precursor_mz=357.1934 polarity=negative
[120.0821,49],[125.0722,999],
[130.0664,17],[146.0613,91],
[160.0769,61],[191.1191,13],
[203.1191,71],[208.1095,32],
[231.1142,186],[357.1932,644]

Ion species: [M-H]-. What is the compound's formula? C19H26N4O3. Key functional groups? amide; tertiary amine; benzene ring. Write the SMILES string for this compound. CCc1ccccc1NC(=O)CN(C)CC(=O)Nc1cc(C(C)C)no1. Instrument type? Bruker timsTOF Pro 2. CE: stepped 20/40/60 eV. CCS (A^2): 192.2.
